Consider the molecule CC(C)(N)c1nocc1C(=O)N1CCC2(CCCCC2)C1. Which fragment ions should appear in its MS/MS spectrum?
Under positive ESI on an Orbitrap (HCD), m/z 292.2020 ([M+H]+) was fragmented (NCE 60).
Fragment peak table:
58.0649 : 8;
67.0539 : 7;
68.0127 : 70;
79.0538 : 3;
81.0695 : 18;
95.0851 : 3;
96.0076 : 100;
136.0390 : 14;
138.1273 : 10;
140.1430 : 15;
189.1381 : 2
